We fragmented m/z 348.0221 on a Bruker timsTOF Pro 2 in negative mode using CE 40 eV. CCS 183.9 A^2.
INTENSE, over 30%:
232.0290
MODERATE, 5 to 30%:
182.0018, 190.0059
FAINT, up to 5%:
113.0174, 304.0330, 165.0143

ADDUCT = [M-H]-
FORMULA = C15H12ClN3O3S
GROUPS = amide; phenol; benzene ring; thiazole; pyrimidine; aryl chloride
SMILES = Cc1cn2c(=O)c(C(=O)Nc3cc(Cl)cc(C)c3O)cnc2s1
